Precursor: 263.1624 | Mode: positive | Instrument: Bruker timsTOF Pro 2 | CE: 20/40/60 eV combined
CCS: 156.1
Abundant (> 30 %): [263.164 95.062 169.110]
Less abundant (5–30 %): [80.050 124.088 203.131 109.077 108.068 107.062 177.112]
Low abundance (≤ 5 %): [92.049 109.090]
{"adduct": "[M+H]+", "neutral_mass": "262.1542", "precursor_ion": "C12H19N6O+", "fragments": "169.110 C7H13N4O+; 95.062 C5H7N2+; 80.050 C5H6N+", "formula": "C12H18N6O", "rdbe": "7", "groups": "methoxy; tertiary amine; pyrrolidine; pyrazole", "smiles": "n1n[nH]cc1C1CN(Cc2n[nH]cc2C)CC1OC"}
